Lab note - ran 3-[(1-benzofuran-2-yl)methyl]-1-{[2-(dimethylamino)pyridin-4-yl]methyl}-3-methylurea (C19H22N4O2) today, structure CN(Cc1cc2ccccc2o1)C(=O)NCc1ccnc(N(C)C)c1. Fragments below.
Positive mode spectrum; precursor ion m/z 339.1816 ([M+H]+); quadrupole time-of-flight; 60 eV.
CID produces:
79.041  4, 93.058  5, 94.065  7, 106.052  4, 106.065  5, 107.068  13, 120.069  7, 121.076  11, 122.083  6, 123.092  6, 131.049  11, 133.041  5, 134.048  52, 135.056  49, 136.100  64, 150.103  19, 162.067  21, 163.075  40, 176.082  34, 178.098  100
